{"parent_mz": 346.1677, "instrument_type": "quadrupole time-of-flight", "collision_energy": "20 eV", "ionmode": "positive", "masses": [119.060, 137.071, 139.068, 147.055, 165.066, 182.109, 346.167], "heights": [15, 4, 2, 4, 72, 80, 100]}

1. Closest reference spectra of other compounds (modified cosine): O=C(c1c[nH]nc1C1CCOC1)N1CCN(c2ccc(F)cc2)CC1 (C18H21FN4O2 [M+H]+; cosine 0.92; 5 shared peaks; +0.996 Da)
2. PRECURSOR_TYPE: [M+H]+
3. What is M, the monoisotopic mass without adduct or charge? 345.1601
4. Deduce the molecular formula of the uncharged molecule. C17H20FN5O2
5. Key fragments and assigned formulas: 182.109 C9H13FN3+; 165.066 C8H9N2O2+; 119.060 C7H7N2+
6. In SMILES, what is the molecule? O=C(c1c[nH]nc1C1CCOC1)N1CCN(c2ccc(F)cn2)CC1
